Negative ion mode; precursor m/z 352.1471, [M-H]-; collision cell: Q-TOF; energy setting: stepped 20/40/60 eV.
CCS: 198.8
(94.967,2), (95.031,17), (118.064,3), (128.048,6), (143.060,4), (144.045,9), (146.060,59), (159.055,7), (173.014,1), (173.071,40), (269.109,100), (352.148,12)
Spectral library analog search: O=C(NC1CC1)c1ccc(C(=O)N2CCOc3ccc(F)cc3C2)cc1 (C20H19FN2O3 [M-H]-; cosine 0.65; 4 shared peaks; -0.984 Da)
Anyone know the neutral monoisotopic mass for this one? 353.1540
What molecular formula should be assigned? C20H20FN3O2
Q: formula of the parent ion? C20H19FN3O2-
Compound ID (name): N-cyclopropyl-2-(4-fluorophenyl)-2-[(2-oxo-1,2,3,4-tetrahydroquinolin-7-yl)amino]acetamide
Deduced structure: c12ccc(NC(C(=O)NC3CC3)c3ccc(F)cc3)cc1NC(=O)CC2
